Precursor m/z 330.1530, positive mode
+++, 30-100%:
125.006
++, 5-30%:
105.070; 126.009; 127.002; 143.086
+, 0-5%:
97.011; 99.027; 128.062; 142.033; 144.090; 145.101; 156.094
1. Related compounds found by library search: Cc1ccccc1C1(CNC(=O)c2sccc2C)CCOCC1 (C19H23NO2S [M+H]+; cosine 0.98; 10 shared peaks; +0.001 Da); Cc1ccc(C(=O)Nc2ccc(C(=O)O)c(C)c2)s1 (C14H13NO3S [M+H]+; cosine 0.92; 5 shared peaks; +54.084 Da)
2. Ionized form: [M+H]+
3. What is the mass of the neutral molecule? 329.1449
4. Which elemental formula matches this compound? C19H23NO2S
5. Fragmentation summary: 143.086 C11H11+; 142.033 C6H8NOS+; 125.006 C6H5OS+; 105.070 C8H9+; 97.011 C5H5S+
6. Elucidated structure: Cc1ccc(C(=O)NCC2(c3ccccc3C)CCOCC2)s1
7. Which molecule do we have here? 5-methyl-N-{[4-(2-methylphenyl)oxan-4-yl]methyl}thiophene-2-carboxamide
8. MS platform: Bruker timsTOF Pro 2
9. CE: 40 eV
10. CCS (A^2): 177.9
